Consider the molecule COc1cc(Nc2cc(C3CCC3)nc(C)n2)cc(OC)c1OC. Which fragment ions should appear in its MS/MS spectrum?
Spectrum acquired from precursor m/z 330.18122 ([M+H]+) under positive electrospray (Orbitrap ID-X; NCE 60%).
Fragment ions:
s (> 30 %): 241.12047	272.10257 [C14H14N3O3+]	286.11844 [C15H16N3O3+]	302.14966 [C16H20N3O3+]
m (5–30 %): 120.06763 [C7H8N2+]	212.11780 [C13H14N3+]	213.12555 [C13H15N3+]	240.11261 [C14H14N3O+]	244.10735 [C13H14N3O2+]	256.10760 [C14H14N3O2+]	257.11539	258.12311 [C14H16N3O2+]	268.10764 [C15H14N3O2+]	269.11563
w (≤ 5 %): 198.10219 [C12H12N3+]	243.09988
